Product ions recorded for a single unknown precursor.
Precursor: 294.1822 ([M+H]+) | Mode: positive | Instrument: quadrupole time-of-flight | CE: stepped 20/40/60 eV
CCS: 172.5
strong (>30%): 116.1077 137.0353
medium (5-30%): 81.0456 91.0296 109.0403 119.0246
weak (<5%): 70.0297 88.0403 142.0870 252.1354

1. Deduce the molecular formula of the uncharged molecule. C15H23N3O3
2. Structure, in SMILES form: CCC1COCCN1C(=O)Nc1cccnc1OC(C)C
